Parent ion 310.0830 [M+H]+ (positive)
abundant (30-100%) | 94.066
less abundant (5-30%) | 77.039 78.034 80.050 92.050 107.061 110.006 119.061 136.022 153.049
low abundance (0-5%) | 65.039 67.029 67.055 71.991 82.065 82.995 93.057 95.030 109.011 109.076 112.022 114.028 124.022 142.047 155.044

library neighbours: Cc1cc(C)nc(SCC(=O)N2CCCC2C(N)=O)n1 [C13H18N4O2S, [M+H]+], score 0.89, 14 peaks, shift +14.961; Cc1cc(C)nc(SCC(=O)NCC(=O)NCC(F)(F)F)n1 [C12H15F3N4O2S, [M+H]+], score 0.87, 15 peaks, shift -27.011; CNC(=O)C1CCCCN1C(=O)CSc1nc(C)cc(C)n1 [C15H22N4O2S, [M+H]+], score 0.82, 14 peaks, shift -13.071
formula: C14H13F2N3OS
precursor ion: C14H14F2N3OS+
smiles: Cc1cc(C)nc(SCC(=O)Nc2ccc(F)c(F)c2)n1
instrument: Bruker timsTOF Pro 2
collision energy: 60 eV
ccs: 170.9
